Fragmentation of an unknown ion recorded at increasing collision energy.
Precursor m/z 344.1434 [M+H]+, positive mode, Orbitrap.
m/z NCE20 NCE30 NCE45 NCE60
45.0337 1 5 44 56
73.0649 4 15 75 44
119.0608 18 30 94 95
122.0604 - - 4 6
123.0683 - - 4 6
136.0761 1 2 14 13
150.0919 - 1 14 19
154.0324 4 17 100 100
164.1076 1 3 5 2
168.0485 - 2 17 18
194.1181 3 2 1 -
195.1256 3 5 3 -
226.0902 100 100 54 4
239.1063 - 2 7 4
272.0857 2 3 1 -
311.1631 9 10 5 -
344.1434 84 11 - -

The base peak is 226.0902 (C11H16NO2S+) when the collision energy is low and 154.0324 (C7H8NOS+) when it is high.
Write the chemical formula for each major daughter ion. 226.0902 C11H16NO2S+; 168.0485 C8H10NOS+; 154.0324 C7H8NOS+; 150.0919 C9H12NO+; 136.0761 C8H10NO+; 119.0608 C7H7N2+; 73.0649 C4H9O+; 45.0337 C2H5O+
Formula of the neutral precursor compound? C18H21N3O2S
What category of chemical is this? Organoheterocyclic compounds > Benzimidazoles
Enter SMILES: COCCCOc1ccnc(CSc2nc3ccccc3[nH]2)c1C
